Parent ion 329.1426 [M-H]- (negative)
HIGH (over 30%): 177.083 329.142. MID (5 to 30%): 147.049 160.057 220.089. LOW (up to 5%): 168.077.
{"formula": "C17H19FN4O2", "fragments": "220.089 C11H11FN3O-, 177.083 C10H10FN2-, 147.049 C9H6FN-", "smiles": "Cc1noc(C)c1CNC(=O)NCCc1c[nH]c2cc(F)ccc12", "instrument": "Bruker timsTOF Pro 2", "collision_energy": "stepped 20/40/60 eV", "ccs": "172.3"}
